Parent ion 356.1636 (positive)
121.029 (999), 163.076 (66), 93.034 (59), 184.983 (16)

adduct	[M+H]+
candidate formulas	C16H25N3O4S (-0.7 ppm), C24H21NO2 (-2.5 ppm), C15H23FN5O2P (-2.9 ppm); 57 CHNOPSFCl formulas within 10 ppm
formula	C16H25N3O4S
fragments	163.076 C10H11O2+; 121.029 C7H5O2+; 93.034 C6H5O+
smiles	CC(C)Oc1ccc(C(=O)N2CCN(S(=O)(=O)N(C)C)CC2)cc1
name	N,N-dimethyl-4-[4-(propan-2-yloxy)benzoyl]piperazine-1-sulfonamide
instrument	Bruker timsTOF Pro 2
collision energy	40 eV
ccs	188.2
